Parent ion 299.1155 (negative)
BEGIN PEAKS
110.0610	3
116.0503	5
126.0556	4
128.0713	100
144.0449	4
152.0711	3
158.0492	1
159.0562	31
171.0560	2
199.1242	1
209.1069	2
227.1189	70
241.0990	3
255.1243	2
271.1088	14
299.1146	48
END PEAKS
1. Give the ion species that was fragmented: [M-H]-
2. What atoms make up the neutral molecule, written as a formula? C15H16N4O3
3. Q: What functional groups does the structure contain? carboxylic acid, amide, benzene ring, pyrrolidine
4. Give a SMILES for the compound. CC1(C(=O)O)CCN(C(=O)c2cn(-c3ccccc3)nn2)C1
5. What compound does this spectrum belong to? 3-methyl-1-(1-phenyl-1H-1,2,3-triazole-4-carbonyl)pyrrolidine-3-carboxylic acid
6. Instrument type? Bruker timsTOF Pro 2
7. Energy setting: 20 eV
